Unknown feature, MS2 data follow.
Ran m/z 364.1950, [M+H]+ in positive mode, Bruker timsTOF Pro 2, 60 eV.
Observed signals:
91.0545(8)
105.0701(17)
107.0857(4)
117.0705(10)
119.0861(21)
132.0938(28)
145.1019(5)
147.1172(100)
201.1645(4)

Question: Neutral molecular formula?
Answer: C20H29NO3S
Question: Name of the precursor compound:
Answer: 1-(4-tert-butylphenyl)-N-(1,1-dioxo-1lambda6-thiolan-3-yl)cyclopentane-1-carboxamide
Question: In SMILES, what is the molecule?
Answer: CC(C)(C)c1ccc(C2(C(=O)NC3CCS(=O)(=O)C3)CCCC2)cc1
